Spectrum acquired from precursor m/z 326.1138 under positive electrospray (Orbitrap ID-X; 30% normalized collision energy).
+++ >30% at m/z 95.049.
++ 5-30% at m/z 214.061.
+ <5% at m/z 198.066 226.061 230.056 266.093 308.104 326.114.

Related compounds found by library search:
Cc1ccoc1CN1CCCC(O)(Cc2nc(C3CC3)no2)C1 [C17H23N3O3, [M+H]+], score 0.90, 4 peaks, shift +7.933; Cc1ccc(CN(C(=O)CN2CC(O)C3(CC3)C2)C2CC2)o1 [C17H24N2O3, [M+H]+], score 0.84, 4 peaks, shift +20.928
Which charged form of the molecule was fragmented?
[M+H]+
Possible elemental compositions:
C10H20F4NO4P (-0.3 ppm), C17H15N3O4 (+0.8 ppm), C12H24ClN3OS2 (+4.9 ppm); 27 CHNOPSFCl formulas within 5 ppm
Formula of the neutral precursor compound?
C17H15N3O4
Enter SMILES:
Cc1ccc(CC(=O)Nc2cccc(-n3ccc(C(=O)O)n3)c2)o1
